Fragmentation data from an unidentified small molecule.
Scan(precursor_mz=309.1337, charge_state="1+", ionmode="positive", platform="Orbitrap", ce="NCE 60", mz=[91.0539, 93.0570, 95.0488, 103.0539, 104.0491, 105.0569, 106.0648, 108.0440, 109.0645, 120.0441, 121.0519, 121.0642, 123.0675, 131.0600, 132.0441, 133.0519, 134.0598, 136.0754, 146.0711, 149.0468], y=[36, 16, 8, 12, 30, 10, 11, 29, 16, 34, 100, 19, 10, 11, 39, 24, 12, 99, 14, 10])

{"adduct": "[M+H]+", "neutral_mass": "308.1273", "formula": "C17H16N4O2", "rdbe": "12", "smiles": "COc1ccccc1NC(=O)Cn1cc(-c2ccccc2)nn1"}
